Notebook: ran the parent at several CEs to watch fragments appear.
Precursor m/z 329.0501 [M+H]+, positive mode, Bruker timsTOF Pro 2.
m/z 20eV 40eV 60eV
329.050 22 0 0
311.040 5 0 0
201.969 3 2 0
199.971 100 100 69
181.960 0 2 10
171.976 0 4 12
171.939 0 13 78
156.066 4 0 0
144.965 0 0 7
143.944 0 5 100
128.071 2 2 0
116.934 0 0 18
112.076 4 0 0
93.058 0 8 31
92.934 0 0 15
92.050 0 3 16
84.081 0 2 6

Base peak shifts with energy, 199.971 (C7H7BrNO+) first, then 143.944 (C4H3BrN+) at the top of the ramp.
What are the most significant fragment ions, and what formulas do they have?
199.971 C7H7BrNO+; 181.960 C7H5BrN+; 171.976 C6H7BrN+; 171.939 C5H3BrNO+; 143.944 C4H3BrN+; 93.058 C6H7N+; 92.050 C6H6N+
MolecularFormula:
C13H17BrN2O3
Molecular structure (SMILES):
CCn1cc(Br)cc1C(=O)N1CCCC(C(=O)O)C1
What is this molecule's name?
1-(4-bromo-1-ethyl-1H-pyrrole-2-carbonyl)piperidine-3-carboxylic acid
